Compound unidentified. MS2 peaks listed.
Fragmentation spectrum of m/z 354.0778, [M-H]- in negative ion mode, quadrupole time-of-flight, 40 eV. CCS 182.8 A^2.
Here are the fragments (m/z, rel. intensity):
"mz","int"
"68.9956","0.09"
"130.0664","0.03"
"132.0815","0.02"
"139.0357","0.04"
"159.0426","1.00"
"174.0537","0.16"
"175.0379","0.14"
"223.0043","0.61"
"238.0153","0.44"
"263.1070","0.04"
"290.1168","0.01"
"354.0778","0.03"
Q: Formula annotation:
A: C17H16F3NO2S
Q: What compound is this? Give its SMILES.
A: O=S(=O)(NCC1Cc2ccccc21)c1ccc(CC(F)(F)F)cc1
